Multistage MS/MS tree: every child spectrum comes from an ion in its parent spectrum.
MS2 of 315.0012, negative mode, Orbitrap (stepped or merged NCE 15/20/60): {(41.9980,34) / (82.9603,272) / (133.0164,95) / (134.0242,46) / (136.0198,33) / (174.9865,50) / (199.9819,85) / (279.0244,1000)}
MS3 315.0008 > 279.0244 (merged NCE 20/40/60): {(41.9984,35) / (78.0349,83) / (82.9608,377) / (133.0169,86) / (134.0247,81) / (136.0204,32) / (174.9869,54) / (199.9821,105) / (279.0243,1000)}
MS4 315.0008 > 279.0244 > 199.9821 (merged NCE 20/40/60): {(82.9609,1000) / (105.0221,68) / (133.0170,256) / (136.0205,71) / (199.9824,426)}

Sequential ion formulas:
C12H9ClFN2O3S- -(ClH)-> C12H8FN2O3S- -(C5H5N)-> C7H3FNO3S-
Which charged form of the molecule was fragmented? [M+Cl]-. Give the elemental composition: C12H9FN2O3S. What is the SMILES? O=C(Nc1ccc(S(=O)(=O)F)cc1)c1ccncc1.
